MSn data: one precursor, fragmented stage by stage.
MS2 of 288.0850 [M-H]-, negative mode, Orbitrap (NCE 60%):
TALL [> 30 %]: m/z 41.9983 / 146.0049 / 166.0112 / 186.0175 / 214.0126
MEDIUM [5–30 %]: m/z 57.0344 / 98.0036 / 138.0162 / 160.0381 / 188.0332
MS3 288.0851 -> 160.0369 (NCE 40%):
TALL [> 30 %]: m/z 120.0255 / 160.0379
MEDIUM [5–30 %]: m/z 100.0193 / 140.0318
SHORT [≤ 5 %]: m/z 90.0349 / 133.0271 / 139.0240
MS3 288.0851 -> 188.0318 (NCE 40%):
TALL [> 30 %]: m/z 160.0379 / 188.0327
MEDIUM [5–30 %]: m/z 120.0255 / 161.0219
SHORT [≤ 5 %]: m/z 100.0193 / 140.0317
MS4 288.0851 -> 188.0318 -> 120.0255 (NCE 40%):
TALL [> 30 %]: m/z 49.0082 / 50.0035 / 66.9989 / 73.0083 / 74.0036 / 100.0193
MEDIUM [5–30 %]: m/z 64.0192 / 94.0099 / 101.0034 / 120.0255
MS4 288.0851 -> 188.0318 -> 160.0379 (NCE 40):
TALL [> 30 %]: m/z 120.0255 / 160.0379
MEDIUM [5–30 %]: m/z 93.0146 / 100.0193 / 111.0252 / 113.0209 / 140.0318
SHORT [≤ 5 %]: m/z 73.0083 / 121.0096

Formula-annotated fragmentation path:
C13H13F3NO3- -(C6H8O3)-> C7H5F3N-
What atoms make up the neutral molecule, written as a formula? C13H14F3NO3
Predicted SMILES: CC(C)(C)OC(=O)Nc1cc(C=O)cc(C(F)(F)F)c1
